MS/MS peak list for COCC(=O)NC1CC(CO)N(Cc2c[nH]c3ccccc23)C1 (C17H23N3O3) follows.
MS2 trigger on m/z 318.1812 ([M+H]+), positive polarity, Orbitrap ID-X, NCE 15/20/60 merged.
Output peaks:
strong (>30%): 189.1231 130.0651
medium (5-30%): 82.0650
weak (<5%): 171.1129 100.0757 99.0916 94.0651 80.0494 55.0542
